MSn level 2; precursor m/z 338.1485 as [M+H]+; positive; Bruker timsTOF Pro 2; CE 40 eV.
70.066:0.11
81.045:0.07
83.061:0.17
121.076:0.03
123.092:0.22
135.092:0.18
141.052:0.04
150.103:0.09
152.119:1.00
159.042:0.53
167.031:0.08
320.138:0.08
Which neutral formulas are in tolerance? C17H18F3N3O (+3.0 ppm), C15H15N9O (+3.8 ppm), C13H25FN3O2PS (+6.9 ppm); 48 CHNOPSFCl formulas within 10 ppm
Based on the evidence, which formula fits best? C17H18F3N3O
Peak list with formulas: 320.138 C17H17F3N3+, 159.042 C8H6F3+, 150.103 C8H12N3+, 83.061 C4H7N2+, 70.066 C4H8N+
Structure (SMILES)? O=C(Cc1ccc(C(F)(F)F)cc1)N1CCCC(c2ccn[nH]2)C1
